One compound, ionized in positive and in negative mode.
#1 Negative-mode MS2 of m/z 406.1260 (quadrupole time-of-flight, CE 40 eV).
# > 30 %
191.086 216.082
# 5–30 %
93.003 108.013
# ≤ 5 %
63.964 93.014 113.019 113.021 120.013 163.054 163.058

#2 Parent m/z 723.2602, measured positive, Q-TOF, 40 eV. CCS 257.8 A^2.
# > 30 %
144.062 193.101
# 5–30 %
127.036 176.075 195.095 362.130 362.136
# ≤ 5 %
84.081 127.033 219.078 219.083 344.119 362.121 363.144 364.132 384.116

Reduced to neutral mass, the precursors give 361.1278 from 406.1260 as [M+HCOO]-; 361.1265 from 723.2602 as [2M+H]+.
Q: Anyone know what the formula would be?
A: C15H21F2N3O3S
Q: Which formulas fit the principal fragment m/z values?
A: from the [M+HCOO]- precursor, 191.086 C7H15N2O2S-; 163.054 C5H11N2O2S-; 120.013 C3H6NO2S-; 108.013 C2H6NO2S-; 93.003 C2H5O2S-
Q: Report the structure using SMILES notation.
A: N(C(=O)NCc1ccc(F)cc1F)C1CCN(S(=O)(=O)CC)CC1
